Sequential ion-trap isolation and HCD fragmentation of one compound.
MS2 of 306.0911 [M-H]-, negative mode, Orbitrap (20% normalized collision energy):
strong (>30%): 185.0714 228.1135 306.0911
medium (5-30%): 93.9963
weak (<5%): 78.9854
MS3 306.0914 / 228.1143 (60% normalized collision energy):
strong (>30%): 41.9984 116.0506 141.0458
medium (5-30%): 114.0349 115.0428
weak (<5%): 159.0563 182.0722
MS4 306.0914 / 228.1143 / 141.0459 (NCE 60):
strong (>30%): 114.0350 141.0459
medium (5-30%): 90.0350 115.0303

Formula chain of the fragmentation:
C14H16N3O3S-, minus CH2O2S gives C13H14N3O-, minus C4H9NO gives C9H5N2-
1. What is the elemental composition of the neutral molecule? C14H17N3O3S
2. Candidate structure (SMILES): CS(=O)(=O)N1CCN(C(=O)c2cccc3cc[nH]c23)CC1
